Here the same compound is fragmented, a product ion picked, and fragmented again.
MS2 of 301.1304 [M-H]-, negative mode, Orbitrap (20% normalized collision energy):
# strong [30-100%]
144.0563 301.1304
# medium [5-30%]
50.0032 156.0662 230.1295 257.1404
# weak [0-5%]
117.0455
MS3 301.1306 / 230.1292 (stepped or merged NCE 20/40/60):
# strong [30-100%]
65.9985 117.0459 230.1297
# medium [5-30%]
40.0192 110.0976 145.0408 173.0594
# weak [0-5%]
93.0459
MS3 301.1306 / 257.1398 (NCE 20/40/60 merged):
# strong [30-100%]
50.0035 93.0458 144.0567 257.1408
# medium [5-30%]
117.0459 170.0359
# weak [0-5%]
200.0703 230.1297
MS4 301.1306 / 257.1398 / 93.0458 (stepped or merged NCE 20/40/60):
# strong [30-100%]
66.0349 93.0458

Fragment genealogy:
C15H17N4O3-, minus CO2 gives C14H17N4O-
FORMULA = C15H18N4O3
NAME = (2S,3S)-3-methyl-2-{[1-(pyridin-3-yl)-1H-pyrazol-4-yl]formamido}pentanoic acid
SMILES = CCC(C)C(NC(=O)c1cnn(-c2cccnc2)c1)C(=O)O
